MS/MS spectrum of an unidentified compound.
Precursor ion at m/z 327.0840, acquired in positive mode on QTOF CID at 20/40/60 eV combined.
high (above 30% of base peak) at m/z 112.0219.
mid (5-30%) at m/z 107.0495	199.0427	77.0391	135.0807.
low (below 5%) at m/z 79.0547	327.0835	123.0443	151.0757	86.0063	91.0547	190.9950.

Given [M+H]+, one obtains M = 327.0840 - 1.0073 = 326.0767 Da.
Searched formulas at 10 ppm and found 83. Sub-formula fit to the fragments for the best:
C11H19FN2O4S2 -0.9 ppm, 100%
C9H13F3N6O2S -1.7 ppm, 100%
C14H18N2O3S2 +2.6 ppm, 100%
C10H17F2N4O2PS -3.3 ppm, 100%
Candidate C14H18N2O3S2 preferred (+2.6 ppm, RDBE 7); candidates such as C11H19FN2O4S2 achieve the same coverage only with more heteroatom kinds.
Assigned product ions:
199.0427 C9H11O3S+, loss of C5H8N2S
135.0807 C9H11O+, loss of C5H8N2O2S2
112.0219 C5H6NS+, loss of C9H13NO3S
107.0495 C7H7O+, loss of C7H12N2O2S2
79.0547 C6H7+, loss of C8H12N2O3S2
77.0391 C6H5+, loss of C8H14N2O3S2; phenyl
This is 4-ethoxy-2-methyl-N-[(1S)-1-(1,3-thiazol-2-yl)ethyl]benzene-1-sulfonamide (C14H18N2O3S2): CCOc1ccc(S(=O)(=O)NC(C)c2nccs2)c(C)c1
The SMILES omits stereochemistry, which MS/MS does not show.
